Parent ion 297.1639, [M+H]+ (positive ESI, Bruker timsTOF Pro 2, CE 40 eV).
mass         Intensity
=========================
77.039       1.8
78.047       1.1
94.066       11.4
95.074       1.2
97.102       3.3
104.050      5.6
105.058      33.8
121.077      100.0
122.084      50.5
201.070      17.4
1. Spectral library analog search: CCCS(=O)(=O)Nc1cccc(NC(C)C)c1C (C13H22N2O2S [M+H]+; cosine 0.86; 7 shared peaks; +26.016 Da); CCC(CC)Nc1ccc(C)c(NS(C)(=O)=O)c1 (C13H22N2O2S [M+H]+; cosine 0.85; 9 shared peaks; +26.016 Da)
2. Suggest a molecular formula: C15H24N2O2S
3. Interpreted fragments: 201.070 C8H13N2O2S+; 122.084 C7H10N2+; 121.077 C7H9N2+; 105.058 C7H7N+; 104.050 C7H6N+
4. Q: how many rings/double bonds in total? 5
5. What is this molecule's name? N-[5-(cycloheptylamino)-2-methylphenyl]methanesulfonamide
6. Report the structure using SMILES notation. Cc1ccc(NC2CCCCCC2)cc1NS(C)(=O)=O
